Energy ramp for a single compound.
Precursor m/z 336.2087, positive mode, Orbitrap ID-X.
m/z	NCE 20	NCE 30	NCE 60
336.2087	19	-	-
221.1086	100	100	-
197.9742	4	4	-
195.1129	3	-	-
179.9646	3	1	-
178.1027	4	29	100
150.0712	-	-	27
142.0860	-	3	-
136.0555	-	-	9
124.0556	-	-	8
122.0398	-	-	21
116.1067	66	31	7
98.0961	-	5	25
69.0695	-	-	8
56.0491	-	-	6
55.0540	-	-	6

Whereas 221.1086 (C12H14FN2O+) is the most intense fragment under gentle conditions, 178.1027 (C11H13FN+) prevails under harsh ones.
1. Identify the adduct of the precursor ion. [M+H]+
2. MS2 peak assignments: 221.1086 C12H14FN2O+; 178.1027 C11H13FN+; 150.0712 C9H9FN+; 122.0398 C7H5FN+; 116.1067 C6H14NO+; 98.0961 C6H12N+
3. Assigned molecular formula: C18H26FN3O2
4. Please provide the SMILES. CC(O)C1CCN(C(=O)NC2CCCN(c3ccccc3F)C2)C1
